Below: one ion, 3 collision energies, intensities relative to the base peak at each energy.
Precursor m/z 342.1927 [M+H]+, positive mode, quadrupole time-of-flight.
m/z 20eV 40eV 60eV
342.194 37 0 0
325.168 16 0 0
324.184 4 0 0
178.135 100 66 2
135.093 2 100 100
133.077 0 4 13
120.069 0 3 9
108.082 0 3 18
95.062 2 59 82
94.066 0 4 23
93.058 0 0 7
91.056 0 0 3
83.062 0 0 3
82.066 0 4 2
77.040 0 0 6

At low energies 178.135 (C10H16N3+) dominates the spectrum; 135.093 (C8H11N2+) does so at high energies.
{"formula": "C18H23N5O2", "smiles": "Cn1cc(CC2CCN(CC(=O)Nc3ccccc3C(N)=O)C2)cn1"}
